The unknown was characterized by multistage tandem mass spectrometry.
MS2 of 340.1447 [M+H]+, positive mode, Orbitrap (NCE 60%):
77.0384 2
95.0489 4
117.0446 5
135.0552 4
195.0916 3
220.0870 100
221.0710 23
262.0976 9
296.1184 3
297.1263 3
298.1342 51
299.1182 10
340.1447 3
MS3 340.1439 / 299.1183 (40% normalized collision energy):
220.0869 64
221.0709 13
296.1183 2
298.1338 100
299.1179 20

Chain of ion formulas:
C22H18N3O+, minus C2H3N gives C20H15N2O+
Formula: C22H17N3O
Smiles: CC(=O)Nc1ccc2nc(-c3ccccc3)c(-c3ccccc3)nc2c1
